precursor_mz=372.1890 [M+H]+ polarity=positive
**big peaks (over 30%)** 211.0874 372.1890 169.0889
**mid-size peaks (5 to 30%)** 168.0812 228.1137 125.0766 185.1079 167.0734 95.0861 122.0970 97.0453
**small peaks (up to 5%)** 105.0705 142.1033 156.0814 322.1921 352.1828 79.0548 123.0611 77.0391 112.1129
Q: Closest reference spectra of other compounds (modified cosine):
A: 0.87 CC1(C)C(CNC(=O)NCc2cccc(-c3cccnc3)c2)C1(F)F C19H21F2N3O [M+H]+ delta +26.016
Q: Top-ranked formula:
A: C21H23F2N3O
Q: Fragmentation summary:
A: 228.1137 C13H14N3O+; 211.0874 C13H11N2O+; 185.1079 C12H13N2+; 169.0889 C12H11N+; 168.0812 C12H10N+; 167.0734 C12H9N+; 125.0766 C8H10F+; 95.0861 C7H11+
Q: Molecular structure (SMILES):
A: O=C(NCc1cccc(-c2cccnc2)c1)NC1CCC2(CC1)CC2(F)F
Q: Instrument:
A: Bruker timsTOF Pro 2
Q: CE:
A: 20/40/60 eV combined
Q: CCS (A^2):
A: 194.9
